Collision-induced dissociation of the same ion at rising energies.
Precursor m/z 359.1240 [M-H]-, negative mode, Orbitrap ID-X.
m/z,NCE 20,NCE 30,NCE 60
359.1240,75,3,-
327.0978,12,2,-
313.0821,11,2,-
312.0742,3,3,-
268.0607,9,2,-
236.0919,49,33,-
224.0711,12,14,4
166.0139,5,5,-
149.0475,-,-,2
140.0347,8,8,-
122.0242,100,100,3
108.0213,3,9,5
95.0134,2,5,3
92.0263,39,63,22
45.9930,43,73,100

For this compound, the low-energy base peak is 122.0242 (C6H4NO2-) and the high-energy base peak is 45.9930 (NO2-).
1. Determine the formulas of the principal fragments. 327.0978 C17H15N2O5-; 313.0821 C16H13N2O5-; 236.0919 C12H14NO4-; 224.0711 C14H10NO2-; 122.0242 C6H4NO2-; 92.0263 C6H4O-; 45.9930 NO2-
2. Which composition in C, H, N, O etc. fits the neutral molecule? C18H20N2O6
3. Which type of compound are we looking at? Pyridines and derivatives / Hydropyridines
4. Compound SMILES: CCOC(=O)C1=C(C)NC(C)=C(C(=O)OC)C1c1cccc([N+](=O)[O-])c1
5. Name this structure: nitrendipine
